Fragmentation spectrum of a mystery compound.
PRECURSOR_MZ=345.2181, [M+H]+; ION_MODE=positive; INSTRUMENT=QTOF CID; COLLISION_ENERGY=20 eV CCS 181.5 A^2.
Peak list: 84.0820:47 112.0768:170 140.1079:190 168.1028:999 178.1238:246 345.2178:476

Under [M+H]+, neutral M equals 345.2181 - 1.0073 = 344.2108 Da.
26 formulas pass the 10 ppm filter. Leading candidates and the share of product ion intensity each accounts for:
C13H28N8OS +0.4 ppm, 100%
C17H29FN2O4 -0.9 ppm, 100%
C20H28N2O3 +2.4 ppm, 100%
C15H29ClN6O +4.9 ppm, 100%
Equal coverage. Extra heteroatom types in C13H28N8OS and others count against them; C20H28N2O3 stands (+2.4 ppm, RDBE 8).
Diagnostic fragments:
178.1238 C11H16NO+, loss of C9H13NO2
168.1028 C9H14NO2+, loss of C11H15NO
140.1079 C8H14NO+, loss of C12H15NO2
112.0768 C6H10NO+, loss of C14H19NO2
84.0820 C5H10N+, loss of C15H19NO3; tetrahydropyridinium (piperidine type)
Fragment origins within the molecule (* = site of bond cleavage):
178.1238 *N1CCCc2c(C)ccc(OC)c21
168.1028 *C(=O)C1CCCN(C(=O)CC)C1
140.1079 *C1CCCN(C(=O)CC)C1
84.0820 *C1CCCN(*)C1
The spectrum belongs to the C20H28N2O3 compound CCC(=O)N1CCCC(C(=O)N2CCCc3c(C)ccc(OC)c32)C1.
